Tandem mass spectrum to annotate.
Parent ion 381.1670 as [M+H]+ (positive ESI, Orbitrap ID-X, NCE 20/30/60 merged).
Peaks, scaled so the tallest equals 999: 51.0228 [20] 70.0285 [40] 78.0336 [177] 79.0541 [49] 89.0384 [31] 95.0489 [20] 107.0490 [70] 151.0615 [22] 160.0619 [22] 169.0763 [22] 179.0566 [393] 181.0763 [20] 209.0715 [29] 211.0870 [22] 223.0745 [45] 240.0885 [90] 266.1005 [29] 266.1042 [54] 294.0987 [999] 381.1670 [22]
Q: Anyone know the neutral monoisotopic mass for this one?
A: 380.1597
Q: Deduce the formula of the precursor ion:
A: C19H21N6O3+
Q: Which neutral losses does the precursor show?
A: C4H9NO (morpholine) to 294.0987
Q: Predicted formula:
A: C19H20N6O3
Q: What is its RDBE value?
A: 13
Q: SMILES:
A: Cc1ccc(NC(=O)c2ccnc3c2nnn3C)cc1C(=O)N1CCOCC1
